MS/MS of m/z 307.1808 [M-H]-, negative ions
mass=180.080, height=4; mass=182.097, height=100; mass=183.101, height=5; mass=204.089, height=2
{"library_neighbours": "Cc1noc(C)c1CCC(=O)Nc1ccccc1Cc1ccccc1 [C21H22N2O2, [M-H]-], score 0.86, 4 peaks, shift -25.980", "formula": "C20H24N2O", "groups": "amide, secondary amine, benzene ring, pyrrolidine", "smiles": "C(c1ccccc1)c1ccccc1NC(=O)CCC1CCCN1", "instrument": "Bruker timsTOF Pro 2", "collision_energy": "40 eV", "ccs": "179.7"}
